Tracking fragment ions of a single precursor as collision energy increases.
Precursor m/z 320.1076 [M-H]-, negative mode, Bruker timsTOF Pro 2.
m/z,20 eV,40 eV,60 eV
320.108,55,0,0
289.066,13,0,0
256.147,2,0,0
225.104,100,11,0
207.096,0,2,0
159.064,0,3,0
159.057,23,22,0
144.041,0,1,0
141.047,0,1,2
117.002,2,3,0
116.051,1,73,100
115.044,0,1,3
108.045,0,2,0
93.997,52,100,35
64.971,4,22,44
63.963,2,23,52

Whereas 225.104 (C14H13N2O-) is the most intense fragment under gentle conditions, 116.051 (C8H6N-) prevails under harsh ones.
fragments	289.066 C14H13N2O3S-; 225.104 C14H13N2O-; 159.057 C9H7N2O-; 116.051 C8H6N-; 93.997 CH4NO2S-; 64.971 HO2S-; 63.963 O2S-
formula	C15H19N3O3S
smiles	CNS(=O)(=O)CC1CCCN1C(=O)c1cc2ccccc2[nH]1
